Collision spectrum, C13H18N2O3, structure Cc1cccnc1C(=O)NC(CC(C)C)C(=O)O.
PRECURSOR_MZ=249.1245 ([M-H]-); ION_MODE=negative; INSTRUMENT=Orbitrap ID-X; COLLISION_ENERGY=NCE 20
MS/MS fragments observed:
82.066 : 24 "C5H8N-"
92.050 : 97 "C6H6N-"
177.139 : 93 "C11H17N2-"
205.134 : 1000 "C12H17N2O-"
249.124 : 372 "C13H17N2O3-"
